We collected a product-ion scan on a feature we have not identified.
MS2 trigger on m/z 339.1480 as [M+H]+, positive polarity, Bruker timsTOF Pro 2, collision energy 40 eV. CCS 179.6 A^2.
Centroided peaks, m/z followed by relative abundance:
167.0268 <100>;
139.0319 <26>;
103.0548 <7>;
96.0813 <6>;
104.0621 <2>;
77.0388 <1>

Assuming [M+H]+, what neutral mass results? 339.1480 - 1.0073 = 338.1407 Da.
The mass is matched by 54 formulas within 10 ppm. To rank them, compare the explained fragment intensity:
C15H22N4O3S -1.6 ppm, 100%
C17H23ClN2O3 +3.0 ppm, 100%
C16H23N2O4P +3.5 ppm, 100%
Explained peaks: C17H23ClN2O3 ties C15H22N4O3S. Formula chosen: C17H23ClN2O3 (+3.0 ppm, RDBE 7).
Which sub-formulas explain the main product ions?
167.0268 C9H8ClO+, loss of C8H16N2O2
139.0319 C8H8Cl+, loss of C9H16N2O3
103.0548 C8H7+, loss of C9H17ClN2O3
96.0813 C6H10N+, loss of C11H14ClNO3
Substructure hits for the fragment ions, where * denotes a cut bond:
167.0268 *C(=O)c1cc(C)c(Cl)cc1C
139.0319 *c1cc(C)c(Cl)cc1C
103.0548 *c1cc(C)c(*)cc1C
The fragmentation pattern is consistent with CNC(=O)CC1(O)CCCN(C(=O)c2cc(C)c(Cl)cc2C)C1, formula C17H23ClN2O3.
